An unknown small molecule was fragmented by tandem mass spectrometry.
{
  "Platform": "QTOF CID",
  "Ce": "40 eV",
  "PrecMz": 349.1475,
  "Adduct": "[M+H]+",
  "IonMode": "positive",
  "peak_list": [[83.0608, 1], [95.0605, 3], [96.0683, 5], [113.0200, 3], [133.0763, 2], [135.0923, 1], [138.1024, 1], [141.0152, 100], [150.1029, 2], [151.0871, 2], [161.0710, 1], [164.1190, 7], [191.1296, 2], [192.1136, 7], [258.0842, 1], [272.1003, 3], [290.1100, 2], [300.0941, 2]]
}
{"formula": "C17H18F2N4O2", "smiles": "Fc1cccc(F)c1C(=O)NC1CCC(=O)N(C)C1c1ccnn1C", "name": "rac-2,6-difluoro-N-[(2R,3R)-1-methyl-2-(1-methyl-1H-pyrazol-5-yl)-6-oxopiperidin-3-yl]benzamide"}
